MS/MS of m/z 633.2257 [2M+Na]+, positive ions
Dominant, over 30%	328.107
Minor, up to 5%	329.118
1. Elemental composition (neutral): C15H16FN3O3
2. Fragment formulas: 328.107 C15H16FN3NaO3+
3. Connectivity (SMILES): O=C(Cc1noc(-c2ccc(O)cc2F)n1)NC1CCCC1
4. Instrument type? Bruker timsTOF Pro 2
5. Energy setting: 60 eV
6. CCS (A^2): 246.9
